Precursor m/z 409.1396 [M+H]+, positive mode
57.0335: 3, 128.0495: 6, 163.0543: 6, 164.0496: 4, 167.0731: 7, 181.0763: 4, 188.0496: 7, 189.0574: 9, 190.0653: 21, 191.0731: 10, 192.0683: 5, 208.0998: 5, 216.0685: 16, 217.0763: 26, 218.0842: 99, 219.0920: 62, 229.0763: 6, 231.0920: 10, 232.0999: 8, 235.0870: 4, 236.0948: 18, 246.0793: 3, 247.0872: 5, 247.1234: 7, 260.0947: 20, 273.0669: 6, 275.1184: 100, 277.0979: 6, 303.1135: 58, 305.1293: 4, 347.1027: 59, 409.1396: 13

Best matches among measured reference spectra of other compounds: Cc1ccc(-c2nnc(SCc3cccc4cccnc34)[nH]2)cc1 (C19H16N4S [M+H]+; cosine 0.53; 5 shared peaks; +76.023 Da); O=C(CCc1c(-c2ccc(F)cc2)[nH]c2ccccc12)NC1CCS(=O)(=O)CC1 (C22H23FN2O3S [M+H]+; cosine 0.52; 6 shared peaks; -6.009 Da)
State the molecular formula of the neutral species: C22H20N2O6
Structure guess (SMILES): OCCOC1c2cc3ccccc3nc2-c2cc3c(c(=O)n21)COC(=O)C3(O)CC
Which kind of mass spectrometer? Orbitrap ID-X, MSn scans merged into one pseudo-MS2
CE: NCE 20/40/45/60 merged
